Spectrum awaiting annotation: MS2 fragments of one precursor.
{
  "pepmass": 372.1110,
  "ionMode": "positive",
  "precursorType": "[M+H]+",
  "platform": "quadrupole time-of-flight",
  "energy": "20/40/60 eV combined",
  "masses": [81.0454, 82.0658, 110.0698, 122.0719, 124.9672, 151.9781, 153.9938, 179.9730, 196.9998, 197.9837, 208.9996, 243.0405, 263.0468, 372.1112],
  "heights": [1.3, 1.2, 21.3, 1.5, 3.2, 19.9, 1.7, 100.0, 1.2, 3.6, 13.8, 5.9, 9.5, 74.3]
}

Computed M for [M+H]+: 372.1110 - 1.0073 = 371.1037
Formula: C15H16F3N5OS, +2.6 ppm, RDBE 9 (one of 113 candidates at 10 ppm).
Fragment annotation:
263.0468 C10H10F3N2OS+, loss of C5H7N3
208.9996 C6H4F3N2OS+, loss of C9H13N3
179.9730 C5HF3NOS+, loss of C10H16N4
151.9781 C4HF3NS+, loss of C11H16N4O
110.0698 C5H8N3+, loss of C10H9F3N2OS
Cleaved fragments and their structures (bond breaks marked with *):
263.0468 *C1CCN(C(=O)c2ncsc2C(F)(F)F)CC1
179.9730 *C(=O)c1ncsc1C(F)(F)F
151.9781 *c1ncsc1C(F)(F)F
110.0698 *N(C)c1cccnn1
The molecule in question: N-methyl-N-{1-[5-(trifluoromethyl)-1,3-thiazole-4-carbonyl]piperidin-4-yl}pyridazin-3-amine (C15H16F3N5OS), SMILES CN(c1cccnn1)C1CCN(C(=O)c2ncsc2C(F)(F)F)CC1.
